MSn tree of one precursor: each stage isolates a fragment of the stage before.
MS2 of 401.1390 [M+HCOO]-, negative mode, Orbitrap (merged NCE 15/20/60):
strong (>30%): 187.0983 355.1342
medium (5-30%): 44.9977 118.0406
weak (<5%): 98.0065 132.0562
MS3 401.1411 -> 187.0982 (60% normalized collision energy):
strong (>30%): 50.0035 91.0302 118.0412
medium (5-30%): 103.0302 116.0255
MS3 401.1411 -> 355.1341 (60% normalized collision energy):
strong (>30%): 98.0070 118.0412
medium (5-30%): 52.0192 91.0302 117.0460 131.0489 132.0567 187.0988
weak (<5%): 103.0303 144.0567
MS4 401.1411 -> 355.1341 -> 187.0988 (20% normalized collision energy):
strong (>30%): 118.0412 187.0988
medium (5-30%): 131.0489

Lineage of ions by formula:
C18H21N6O3S- -(CH2O2)-> C17H19N6OS- -(C7H8N2OS)-> C10H11N4-
- Proposed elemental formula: C17H20N6OS
- Compound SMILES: Cc1csc(C(C)NC(=O)N2CCN(c3ccc(C#N)cn3)CC2)n1
